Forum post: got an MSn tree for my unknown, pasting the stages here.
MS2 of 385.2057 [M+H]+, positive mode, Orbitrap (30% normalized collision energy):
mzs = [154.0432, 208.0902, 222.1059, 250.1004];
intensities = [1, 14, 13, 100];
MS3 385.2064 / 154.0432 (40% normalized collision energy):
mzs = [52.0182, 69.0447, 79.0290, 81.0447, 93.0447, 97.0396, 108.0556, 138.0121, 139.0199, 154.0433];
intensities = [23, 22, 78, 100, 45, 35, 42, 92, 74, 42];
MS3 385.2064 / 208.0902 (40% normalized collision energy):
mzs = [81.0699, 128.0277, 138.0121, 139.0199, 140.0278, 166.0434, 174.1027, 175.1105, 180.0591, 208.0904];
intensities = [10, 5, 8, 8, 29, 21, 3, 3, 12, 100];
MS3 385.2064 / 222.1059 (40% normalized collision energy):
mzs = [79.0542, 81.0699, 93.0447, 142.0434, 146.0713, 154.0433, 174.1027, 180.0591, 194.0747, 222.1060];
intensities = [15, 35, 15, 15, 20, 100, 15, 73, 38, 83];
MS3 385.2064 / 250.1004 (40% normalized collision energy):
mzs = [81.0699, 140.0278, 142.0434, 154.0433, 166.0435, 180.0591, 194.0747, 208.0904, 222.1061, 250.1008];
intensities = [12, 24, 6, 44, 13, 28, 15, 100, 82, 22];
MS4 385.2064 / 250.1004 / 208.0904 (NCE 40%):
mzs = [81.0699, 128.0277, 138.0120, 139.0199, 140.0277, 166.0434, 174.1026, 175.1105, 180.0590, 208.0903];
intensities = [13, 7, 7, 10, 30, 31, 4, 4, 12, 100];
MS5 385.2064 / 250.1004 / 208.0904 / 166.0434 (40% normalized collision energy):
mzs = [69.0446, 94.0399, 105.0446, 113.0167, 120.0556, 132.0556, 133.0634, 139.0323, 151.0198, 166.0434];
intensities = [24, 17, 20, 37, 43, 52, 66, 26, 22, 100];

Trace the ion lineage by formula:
C21H29N4OS+, minus C15H21NO gives C6H8N3S+
C21H29N4OS+, minus C11H15NO gives C10H14N3S+
C21H29N4OS+, minus C10H13NO gives C11H16N3S+
C21H29N4OS+, minus C9H13N gives C12H16N3OS+, minus C2H2O gives C10H14N3S+, minus C3H6 gives C7H8N3S+
- What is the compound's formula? C21H28N4OS
- Canonical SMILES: CCc1cccc(C)c1NC(=O)CSc1nccnc1N1CCCC(C)C1
